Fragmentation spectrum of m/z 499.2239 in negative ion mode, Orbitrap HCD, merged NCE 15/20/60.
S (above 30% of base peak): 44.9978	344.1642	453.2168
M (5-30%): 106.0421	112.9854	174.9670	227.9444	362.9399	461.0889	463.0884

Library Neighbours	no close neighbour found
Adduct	[M+HCOO]-
Formula	C29H30N2O3
Precursor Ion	C30H31N2O5-
Neutral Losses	CH2O2 (formic acid from the adduct) to 453.2168
Smiles	Cc1ccc(C(NC(=O)Cc2ccc(OCc3c(C)noc3C)cc2)c2ccccc2)c(C)c1
